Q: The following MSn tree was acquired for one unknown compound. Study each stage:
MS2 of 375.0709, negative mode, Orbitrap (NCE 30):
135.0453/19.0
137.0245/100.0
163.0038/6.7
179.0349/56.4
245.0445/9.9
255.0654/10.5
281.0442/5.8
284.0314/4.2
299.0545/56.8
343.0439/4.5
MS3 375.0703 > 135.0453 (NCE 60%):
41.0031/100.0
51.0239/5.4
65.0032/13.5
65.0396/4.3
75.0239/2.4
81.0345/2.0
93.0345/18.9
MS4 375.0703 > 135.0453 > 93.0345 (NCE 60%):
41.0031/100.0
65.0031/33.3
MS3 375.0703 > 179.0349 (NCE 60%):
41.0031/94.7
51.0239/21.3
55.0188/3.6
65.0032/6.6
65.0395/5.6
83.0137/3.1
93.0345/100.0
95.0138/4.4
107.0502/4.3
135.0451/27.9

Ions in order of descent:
C18H15O9- -(C10H8O7)-> C8H7O2- -(C2H2O)-> C6H5O-
C18H15O9- -(C9H8O5)-> C9H7O4-
adduct	[M-H]-
formula	C18H16O9
smiles	COCc1c(O)c(C(=O)O)c(C)c2c1OC(=O)c1c(C)cc(O)c(O)c1O2
